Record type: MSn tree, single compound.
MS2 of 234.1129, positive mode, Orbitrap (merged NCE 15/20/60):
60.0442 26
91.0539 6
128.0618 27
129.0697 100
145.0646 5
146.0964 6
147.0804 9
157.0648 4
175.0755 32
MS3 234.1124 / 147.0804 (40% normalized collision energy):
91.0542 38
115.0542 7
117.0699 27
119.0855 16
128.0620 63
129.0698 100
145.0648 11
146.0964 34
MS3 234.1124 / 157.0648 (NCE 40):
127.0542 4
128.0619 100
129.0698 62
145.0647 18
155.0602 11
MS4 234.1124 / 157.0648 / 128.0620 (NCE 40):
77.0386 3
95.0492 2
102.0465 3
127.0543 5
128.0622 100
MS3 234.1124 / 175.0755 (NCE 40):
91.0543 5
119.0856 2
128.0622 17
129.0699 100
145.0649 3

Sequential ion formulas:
C13H16NO3+, minus C3H5NO2 gives C10H11O+
C13H16NO3+, minus C2H7NO2 gives C11H9O+, minus CHO gives C10H8+
C13H16NO3+, minus C2H5NO gives C11H11O2+
{"adduct": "[M+H]+", "formula": "C13H15NO3", "smiles": "CC(=O)NC1(C(=O)O)CCCc2ccccc21", "name": "1-acetamido-1,2,3,4-tetrahydronaphthalene-1-carboxylic acid"}
